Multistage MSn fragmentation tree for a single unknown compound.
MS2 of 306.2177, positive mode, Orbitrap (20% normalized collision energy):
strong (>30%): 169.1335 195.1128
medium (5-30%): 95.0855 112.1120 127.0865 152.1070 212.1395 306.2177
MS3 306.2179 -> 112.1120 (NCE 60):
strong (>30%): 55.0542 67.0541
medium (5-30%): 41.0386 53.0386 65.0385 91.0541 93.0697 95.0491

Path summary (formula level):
C17H28N3O2+ -(C10H14N2O2)-> C7H14N+
Which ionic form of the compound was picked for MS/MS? [M+H]+
Write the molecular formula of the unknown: C17H27N3O2
Structure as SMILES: O=C(NCC1=CCCCC1)NC1CCN(C(=O)C2CC2)CC1
